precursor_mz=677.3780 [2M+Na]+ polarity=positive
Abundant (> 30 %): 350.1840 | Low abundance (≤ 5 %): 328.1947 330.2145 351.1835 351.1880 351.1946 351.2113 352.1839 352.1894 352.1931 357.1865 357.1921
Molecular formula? C19H25N3O2. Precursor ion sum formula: C38H50N6NaO4+. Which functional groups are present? amide, primary amine, benzene ring. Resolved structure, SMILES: CCC1(CC)CN(C(=O)c2cc(C(C)(C)N)no2)c2ccccc21. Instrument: Bruker timsTOF Pro 2. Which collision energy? 20 eV. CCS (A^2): 271.4.
